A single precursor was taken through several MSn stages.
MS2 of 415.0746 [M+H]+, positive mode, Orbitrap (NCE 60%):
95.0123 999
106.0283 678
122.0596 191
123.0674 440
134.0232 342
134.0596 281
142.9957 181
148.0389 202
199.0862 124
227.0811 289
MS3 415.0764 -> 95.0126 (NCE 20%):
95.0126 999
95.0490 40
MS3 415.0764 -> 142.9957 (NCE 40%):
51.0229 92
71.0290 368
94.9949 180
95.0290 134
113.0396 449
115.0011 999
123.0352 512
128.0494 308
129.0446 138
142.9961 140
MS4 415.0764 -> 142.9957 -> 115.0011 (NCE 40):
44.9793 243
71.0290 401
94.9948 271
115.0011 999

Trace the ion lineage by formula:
C20H16FN2O5S+ -(C14H12N2O4)-> C6H4FOS+ -(CO)-> C5H4FS+
- Give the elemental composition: C20H15FN2O5S
- Translate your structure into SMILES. COc1ccc(Nc2oc(-c3ccco3)nc2S(=O)(=O)c2ccc(F)cc2)cc1
